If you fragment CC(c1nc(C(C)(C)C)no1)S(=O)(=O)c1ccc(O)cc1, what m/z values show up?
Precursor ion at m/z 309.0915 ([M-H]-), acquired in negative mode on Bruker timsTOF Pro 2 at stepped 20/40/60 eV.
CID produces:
>30% at m/z 155.9889 [C6H4O3S-], 92.0273 [C6H4O-], 108.0224, 309.0923 [C14H17N2O4S-].
